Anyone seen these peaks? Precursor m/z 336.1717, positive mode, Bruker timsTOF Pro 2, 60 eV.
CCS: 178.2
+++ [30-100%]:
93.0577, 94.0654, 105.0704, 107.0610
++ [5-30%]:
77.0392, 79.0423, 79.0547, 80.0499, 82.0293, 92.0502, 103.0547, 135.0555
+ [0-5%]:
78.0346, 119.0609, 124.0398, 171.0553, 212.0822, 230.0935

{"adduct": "[M+H]+", "precursor_ion": "C20H22N3O2+", "diagnostic_ions": "77.0392 = phenyl", "formula": "C20H21N3O2", "smiles": "Cc1ccccc1CN(Cc1cccnc1)C(=O)c1c(C)noc1C"}
